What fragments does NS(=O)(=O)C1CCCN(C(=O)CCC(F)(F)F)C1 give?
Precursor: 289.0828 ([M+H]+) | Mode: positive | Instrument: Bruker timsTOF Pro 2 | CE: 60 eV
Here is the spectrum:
160.057,2 125.022,4 97.026,12 84.081,100 82.066,2 77.020,39 68.995,3 67.054,4
CCS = 151.1
